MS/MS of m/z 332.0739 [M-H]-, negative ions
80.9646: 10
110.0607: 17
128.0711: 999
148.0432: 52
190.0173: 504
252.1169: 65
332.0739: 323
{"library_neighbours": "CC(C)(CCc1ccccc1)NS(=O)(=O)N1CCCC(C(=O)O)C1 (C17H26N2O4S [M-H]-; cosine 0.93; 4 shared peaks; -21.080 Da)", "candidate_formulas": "C11H15N3O9 (+1.0 ppm), C12H19N3O4S2 (-1.6 ppm), C12H16F5NO2S (-3.0 ppm), C10H20ClNO9 (-4.5 ppm), C12H23Cl2FNO2P (-4.7 ppm); 40 CHNOPSFCl formulas within 5 ppm", "formula": "C12H19N3O4S2", "fragments": "190.0173 C6H8NO4S-, 148.0432 C5H10NO2S-, 128.0711 C6H10NO2-", "smiles": "Cc1csc(C(C)NS(=O)(=O)N2CCCC(C(=O)O)C2)n1", "instrument": "Orbitrap ID-X", "collision_energy": "NCE 20"}
